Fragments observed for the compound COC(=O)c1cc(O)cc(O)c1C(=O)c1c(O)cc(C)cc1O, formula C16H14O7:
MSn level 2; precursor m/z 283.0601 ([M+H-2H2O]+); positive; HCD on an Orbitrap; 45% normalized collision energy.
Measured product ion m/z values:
1) 137.0232, 31
2) 199.0752, 100
3) 227.0706, 49
4) 240.0422, 36
5) 268.0367, 38
6) 283.0605, 98
